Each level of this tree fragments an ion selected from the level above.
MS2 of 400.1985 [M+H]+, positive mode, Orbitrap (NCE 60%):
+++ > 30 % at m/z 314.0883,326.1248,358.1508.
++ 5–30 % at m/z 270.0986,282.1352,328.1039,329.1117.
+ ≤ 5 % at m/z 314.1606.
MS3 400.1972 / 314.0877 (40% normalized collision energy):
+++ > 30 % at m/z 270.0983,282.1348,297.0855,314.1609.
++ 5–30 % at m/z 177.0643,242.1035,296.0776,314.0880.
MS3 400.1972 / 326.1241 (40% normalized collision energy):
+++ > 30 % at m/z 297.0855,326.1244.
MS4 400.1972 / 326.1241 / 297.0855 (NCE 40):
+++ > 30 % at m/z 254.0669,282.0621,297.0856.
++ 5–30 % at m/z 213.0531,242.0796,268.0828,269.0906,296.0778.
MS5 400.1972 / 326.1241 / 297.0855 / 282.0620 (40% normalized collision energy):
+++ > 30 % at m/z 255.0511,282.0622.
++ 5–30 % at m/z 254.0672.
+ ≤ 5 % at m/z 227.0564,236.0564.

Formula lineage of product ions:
C20H26N5O4+, minus C6H14 gives C14H12N5O4+
C20H26N5O4+, minus C4H10O gives C16H16N5O3+, minus C2H5 gives C14H11N5O3+, minus CH3 gives C13H8N5O3+
formula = C20H25N5O4
smiles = CCC1C(=O)N(C)c2cnc(Nc3ccc(C(=O)O)cc3OC)nc2N1C(C)C
